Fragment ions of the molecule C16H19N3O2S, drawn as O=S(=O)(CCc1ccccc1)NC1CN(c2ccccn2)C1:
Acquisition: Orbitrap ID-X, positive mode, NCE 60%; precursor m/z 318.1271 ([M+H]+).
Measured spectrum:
+++ [over 30%]	107.0601 [C6H7N2+]
++ [5 to 30%]	94.0522 [C5H6N2+] / 95.0601 [C5H7N2+] / 96.0441 / 105.0696 [C8H9+] / 119.0602 [C7H7N2+] / 133.0759 [C8H9N2+] / 150.1025 [C8H12N3+]
+ [up to 5%]	56.0492 [C3H6N+] / 79.0539 [C6H7+] / 121.0758 [C7H9N2+] / 196.0541 [C8H10N3OS+]
